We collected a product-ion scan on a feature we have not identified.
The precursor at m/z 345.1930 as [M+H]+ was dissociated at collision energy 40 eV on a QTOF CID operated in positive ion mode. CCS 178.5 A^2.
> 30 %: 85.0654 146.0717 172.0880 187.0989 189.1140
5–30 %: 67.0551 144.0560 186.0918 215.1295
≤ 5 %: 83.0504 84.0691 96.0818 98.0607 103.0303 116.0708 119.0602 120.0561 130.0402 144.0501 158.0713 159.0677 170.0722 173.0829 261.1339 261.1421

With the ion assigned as [M+H]+, the free molecule has mass 345.1930 - 1.0073 = 344.1857.
10 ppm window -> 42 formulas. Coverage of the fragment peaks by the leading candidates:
C16H29N2O4P -2.2 ppm, 98%
C18H24N4O3 +2.6 ppm, 99%
C17H29ClN2O3 -2.8 ppm, 98%
C23H24N2O -9.1 ppm, 98%
Alternative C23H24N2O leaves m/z 261.1339 unexplained; C18H24N4O3 annotates it as C13H17N4O2+.
Top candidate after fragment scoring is C18H24N4O3 at +2.6 ppm with RDBE 9.
Formulas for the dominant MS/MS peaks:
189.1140 C10H13N4+, loss of C8H12O3
187.0989 C10H11N4+, loss of C8H14O3
172.0880 C10H10N3+, loss of C8H15NO3
146.0717 C8H8N3+, loss of C10H17NO3
85.0654 C5H9O+, loss of C13H16N4O2
It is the C18H24N4O3 compound drawn as CC(OCC1CCCO1)C(=O)N1CCN(c2cc(C#N)ccn2)CC1.
